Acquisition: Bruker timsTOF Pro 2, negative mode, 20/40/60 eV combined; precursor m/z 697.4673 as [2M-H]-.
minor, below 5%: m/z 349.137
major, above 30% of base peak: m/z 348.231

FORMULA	C19H31N3O3
PRECURSOR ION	C38H61N6O6-
